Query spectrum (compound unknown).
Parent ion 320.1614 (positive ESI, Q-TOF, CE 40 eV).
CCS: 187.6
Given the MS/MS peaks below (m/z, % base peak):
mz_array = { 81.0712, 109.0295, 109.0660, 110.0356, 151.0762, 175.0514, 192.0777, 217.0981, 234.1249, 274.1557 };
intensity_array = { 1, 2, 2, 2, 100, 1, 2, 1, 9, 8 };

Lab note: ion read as [M+H]+, so M = 320.1614 - 1.0073 = 319.1541 Da.
Neutral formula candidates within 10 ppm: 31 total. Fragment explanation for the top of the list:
C13H22FN3O5 -0.7 ppm, 100%
C9H21N9O2S +0.7 ppm, 100%
C16H21N3O4 +2.9 ppm, 100%
Result: C16H21N3O4 (+2.9 ppm, RDBE 8). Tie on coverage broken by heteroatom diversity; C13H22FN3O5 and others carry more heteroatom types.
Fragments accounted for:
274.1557 C15H20N3O2+, loss of formic acid (or H2O + CO) (CH2O2)
234.1249 C12H16N3O2+, loss of C4H6O2
151.0762 C9H11O2+, loss of C7H11N3O2
Hit: 2-methyl-2-{4-[2-methyl-5-(propan-2-yl)furan-3-amido]-1H-pyrazol-1-yl}propanoic acid, C16H21N3O4, Cc1oc(C(C)C)cc1C(=O)Nc1cnn(C(C)(C)C(=O)O)c1
